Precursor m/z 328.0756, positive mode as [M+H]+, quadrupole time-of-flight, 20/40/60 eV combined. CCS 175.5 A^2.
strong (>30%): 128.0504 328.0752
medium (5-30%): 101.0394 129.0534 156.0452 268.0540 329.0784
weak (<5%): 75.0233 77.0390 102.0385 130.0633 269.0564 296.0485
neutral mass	327.0678
fragments	268.0540 C14H10N3OS+, 156.0452 C10H6NO+, 128.0504 C9H6N+
formula	C16H13N3O3S
smiles	COC(=O)Cc1csc(NC(=O)c2ccc3ccccc3n2)n1
